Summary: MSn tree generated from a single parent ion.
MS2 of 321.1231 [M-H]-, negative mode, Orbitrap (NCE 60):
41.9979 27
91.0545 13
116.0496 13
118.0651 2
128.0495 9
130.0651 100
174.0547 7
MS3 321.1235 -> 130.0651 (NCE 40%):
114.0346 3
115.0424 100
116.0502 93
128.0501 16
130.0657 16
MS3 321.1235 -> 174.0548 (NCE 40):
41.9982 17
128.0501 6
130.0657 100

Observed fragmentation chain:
C19H17N2O3- -(C9H9NO)-> C10H8NO2-
Identify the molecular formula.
C19H18N2O3
What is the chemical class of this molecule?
Organic acids and derivatives > Carboxylic acids and derivatives
SMILES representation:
c1cccc2c1cc(C(=O)NC(Cc1ccccc1)C(=O)O)n2C
Known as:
EiM08-36801
